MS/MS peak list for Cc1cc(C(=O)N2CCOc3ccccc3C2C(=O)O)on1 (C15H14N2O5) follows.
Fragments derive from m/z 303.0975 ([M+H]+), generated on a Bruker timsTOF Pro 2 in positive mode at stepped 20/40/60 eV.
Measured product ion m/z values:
Big peaks (>30%): [257.092 [C14H13N2O3+]; 153.067 [C7H9N2O2+]; 82.028 [C4H4NO+]]
Mid-size peaks (5-30%): [110.024 [C5H4NO2+]; 110.019; 153.061; 148.076 [C9H10NO+]; 72.042]
Small peaks (<5%): [131.048 [C9H7O+]; 133.024; 105.033 [C7H5O+]; 103.054 [C8H7+]; 133.027 [C8H5O2+]]
Ion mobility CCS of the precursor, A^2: 164.2
